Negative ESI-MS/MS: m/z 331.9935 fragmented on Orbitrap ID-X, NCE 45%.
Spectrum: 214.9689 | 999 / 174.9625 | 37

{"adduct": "[M-H]-", "formula": "C11H12ClN3O3S2", "fragments": "174.9625 C6H4ClO2S-", "rdbe": "7", "smiles": "CCOCc1nnc(NS(=O)(=O)c2ccc(Cl)cc2)s1"}
